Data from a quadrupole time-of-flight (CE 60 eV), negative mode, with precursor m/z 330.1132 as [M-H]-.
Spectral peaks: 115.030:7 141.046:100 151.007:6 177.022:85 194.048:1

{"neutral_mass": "331.1200", "precursor_ion": "C16H17ClN5O-", "formula": "C16H18ClN5O", "smiles": "CC(NC(=O)c1ccnn1C(C)C)c1nc2cc(Cl)ccc2[nH]1"}
